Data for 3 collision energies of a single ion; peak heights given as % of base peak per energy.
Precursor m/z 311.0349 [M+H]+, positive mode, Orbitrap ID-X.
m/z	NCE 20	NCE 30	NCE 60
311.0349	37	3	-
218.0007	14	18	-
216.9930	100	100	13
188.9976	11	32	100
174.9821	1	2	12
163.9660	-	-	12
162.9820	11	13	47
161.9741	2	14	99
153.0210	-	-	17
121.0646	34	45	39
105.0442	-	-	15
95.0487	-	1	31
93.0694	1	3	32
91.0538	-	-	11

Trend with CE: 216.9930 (C8H7Cl2N2O+) dominant early, 188.9976 (C7H7Cl2N2+) dominant late.
- Assign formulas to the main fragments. 216.9930 C8H7Cl2N2O+, 188.9976 C7H7Cl2N2+, 174.9821 C6H5Cl2N2+, 162.9820 C5H5Cl2N2+, 161.9741 C8HClNO+, 153.0210 C7H6ClN2+, 121.0646 C8H9O+, 95.0487 C6H7O+
- Neutral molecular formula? C14H12Cl2N2O2
- What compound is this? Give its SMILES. CC(Oc1ccccc1)C(=O)Nc1ncc(Cl)cc1Cl
